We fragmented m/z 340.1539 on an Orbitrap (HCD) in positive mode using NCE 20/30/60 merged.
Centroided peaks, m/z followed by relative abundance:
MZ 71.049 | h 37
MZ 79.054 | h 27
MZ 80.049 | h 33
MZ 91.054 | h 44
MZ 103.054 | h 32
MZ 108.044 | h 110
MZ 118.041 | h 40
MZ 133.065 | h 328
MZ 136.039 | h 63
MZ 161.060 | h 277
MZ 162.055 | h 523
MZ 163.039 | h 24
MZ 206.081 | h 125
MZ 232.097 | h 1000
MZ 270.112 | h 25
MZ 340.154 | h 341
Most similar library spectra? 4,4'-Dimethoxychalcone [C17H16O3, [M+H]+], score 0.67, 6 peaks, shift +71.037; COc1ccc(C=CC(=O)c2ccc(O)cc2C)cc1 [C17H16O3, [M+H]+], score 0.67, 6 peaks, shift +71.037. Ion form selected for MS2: [M+H]+. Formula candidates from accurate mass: C12H25N3O6S (+0.6 ppm), C15H22ClN5O2 (+1.2 ppm), C20H21NO4 (-1.3 ppm), C10H23Cl2N9 (+3.8 ppm), C13H18F5N5 (-4.8 ppm); 25 CHNOPSFCl formulas within 5 ppm. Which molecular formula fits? C20H21NO4. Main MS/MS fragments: 232.097 C13H14NO3+, 206.081 C11H12NO3+, 162.055 C9H8NO2+, 161.060 C10H9O2+, 136.039 C7H6NO2+, 133.065 C9H9O+, 108.044 C6H6NO+, 91.054 C7H7+. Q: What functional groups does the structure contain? amide; ketone; methoxy; benzene ring. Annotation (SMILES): CCCC(=O)Nc1ccc2c(c1)C(=O)CC(c1ccc(OC)cc1)O2.
